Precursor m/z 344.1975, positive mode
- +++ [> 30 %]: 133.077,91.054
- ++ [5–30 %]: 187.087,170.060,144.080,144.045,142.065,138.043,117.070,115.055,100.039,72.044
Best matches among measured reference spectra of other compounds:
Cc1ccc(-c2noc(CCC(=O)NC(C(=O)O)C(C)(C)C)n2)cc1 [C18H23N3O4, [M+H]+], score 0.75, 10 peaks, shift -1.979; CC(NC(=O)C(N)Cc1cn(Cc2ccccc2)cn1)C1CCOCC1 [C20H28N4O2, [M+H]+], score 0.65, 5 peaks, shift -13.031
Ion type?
[M+H]+
Best-fit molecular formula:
C19H25N3O3
Ion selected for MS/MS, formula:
C19H26N3O3+
Top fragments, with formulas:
187.087 C11H11N2O+, 170.060 C11H8NO+, 144.045 C9H6NO+, 133.077 C8H9N2+, 91.054 C7H7+, 72.044 C3H6NO+
Index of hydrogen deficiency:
9
Candidate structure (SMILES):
CCN(CC1CCOC1)C(=O)CCc1nc(-c2ccc(C)cc2)no1
Putative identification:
N-ethyl-3-[3-(4-methylphenyl)-1,2,4-oxadiazol-5-yl]-N-[(oxolan-3-yl)methyl]propanamide
Which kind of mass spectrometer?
Bruker timsTOF Pro 2
Energy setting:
60 eV
CCS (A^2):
186.7
